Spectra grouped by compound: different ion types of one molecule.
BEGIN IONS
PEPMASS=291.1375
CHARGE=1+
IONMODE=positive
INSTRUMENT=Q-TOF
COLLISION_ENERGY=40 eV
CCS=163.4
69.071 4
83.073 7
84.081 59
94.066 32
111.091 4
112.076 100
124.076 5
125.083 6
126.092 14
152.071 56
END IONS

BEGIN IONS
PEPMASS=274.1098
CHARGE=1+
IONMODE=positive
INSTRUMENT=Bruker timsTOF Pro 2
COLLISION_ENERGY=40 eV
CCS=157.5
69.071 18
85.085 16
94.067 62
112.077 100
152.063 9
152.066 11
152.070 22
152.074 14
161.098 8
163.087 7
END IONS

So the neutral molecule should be 290.1302 from 291.1375 as [M+H]+, 290.1291 from 274.1098 as [M+H-NH3]+.
Give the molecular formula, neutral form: C12H22N2O4S. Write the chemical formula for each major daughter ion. from the [M+H]+ precursor, 152.071 C8H10NO2+, 126.092 C7H12NO+, 112.076 C6H10NO+, 94.066 C6H8N+, 84.081 C5H10N+. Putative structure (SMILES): CC(C)CS(=O)(=O)CC(=O)N1CCCC(C(N)=O)C1. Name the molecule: 1-[2-(2-methylpropanesulfonyl)acetyl]piperidine-3-carboxamide.
